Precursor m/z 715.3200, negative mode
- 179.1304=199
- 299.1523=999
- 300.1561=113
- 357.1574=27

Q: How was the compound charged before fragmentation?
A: [2M-H]-
Q: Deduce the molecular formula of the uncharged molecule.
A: C18H22N4O4
Q: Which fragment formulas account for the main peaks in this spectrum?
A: 299.1523 C16H19N4O2-, 179.1304 C9H15N4-
Q: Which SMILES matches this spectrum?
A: CCc1nc(C2CCN(C(=O)c3ccc(OCC(=O)O)cc3)CC2)n[nH]1
Q: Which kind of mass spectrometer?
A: Bruker timsTOF Pro 2
Q: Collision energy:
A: 60 eV
Q: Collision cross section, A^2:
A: 259.0
